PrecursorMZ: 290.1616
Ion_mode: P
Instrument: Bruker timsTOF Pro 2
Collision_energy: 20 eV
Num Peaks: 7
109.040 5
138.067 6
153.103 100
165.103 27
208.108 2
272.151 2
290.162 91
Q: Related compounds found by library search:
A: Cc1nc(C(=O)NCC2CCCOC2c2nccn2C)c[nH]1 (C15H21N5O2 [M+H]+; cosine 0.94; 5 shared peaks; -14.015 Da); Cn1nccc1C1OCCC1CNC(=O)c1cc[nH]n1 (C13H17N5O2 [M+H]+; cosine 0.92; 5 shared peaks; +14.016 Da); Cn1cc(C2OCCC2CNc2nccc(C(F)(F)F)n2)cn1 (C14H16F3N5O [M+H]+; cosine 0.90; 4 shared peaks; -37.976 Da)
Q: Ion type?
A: [M+H]+
Q: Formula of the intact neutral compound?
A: C14H19N5O2
Q: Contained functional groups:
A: amide, imidazole
Q: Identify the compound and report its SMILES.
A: Cc1nc(C(=O)NCC2CCOC2c2nccn2C)c[nH]1
